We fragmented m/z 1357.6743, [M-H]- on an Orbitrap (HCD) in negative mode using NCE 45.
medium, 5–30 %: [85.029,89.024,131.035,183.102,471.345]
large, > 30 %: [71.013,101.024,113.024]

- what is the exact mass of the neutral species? 1358.6871
- Parent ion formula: C67H105O28-
- MS2 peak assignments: 471.345 C30H47O4-; 183.102 C10H15O3-; 131.035 C5H7O4-; 113.024 C5H5O3-; 101.024 C4H5O3-; 89.024 C3H5O3-; 85.029 C4H5O2-; 71.013 C3H3O2-
- What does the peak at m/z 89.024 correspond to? C3H5O3-
- Name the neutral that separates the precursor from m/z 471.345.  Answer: C37H58O24
- Any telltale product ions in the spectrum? 113.024 = hexuronic-acid or hexose ring fragment
- Which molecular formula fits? C67H106O28
- Calculate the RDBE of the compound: 15
- Name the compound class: Prenol lipids / Terpene glycosides
- What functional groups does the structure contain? carboxylic acid, ester, alcohol, glycoside
- Translate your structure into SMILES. C1(O)COC(OC2C(O)C(COC3OCC(O)C(O)C3O)OC(OC3CCC4(C)C(CCC5(C)C4CC=C4C6CC(C)(C)C(OC(=O)C(C)=CCCC(C)(O)C=C)CC6(C(=O)O)CCC45C)C3(C)C)C2OC2OC(CO)C(O)C(O)C2OC2OCC(O)C(O)C2O)C(O)C1O
